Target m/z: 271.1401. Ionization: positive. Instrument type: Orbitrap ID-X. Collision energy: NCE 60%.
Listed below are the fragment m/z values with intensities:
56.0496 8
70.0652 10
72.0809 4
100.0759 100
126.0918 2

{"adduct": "[M+H]+", "formula": "C11H18N4O4", "smiles": "Cc1ncc([N+](=O)[O-])n1CC(O)CN1CCOCC1", "name": "Morinidazole (R enantiomer)"}
